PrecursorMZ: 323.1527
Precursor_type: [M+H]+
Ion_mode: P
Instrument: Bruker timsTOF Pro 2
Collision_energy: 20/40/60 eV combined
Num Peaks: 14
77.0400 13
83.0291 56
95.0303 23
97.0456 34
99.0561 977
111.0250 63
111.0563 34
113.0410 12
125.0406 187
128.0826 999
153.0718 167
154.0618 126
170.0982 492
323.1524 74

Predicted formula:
C15H19FN4O3
Double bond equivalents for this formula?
8
Substructure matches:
urea; benzene ring; aryl fluoride
Which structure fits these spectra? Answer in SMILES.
Cc1noc(CCNC(=O)NC(C)COc2ccccc2F)n1
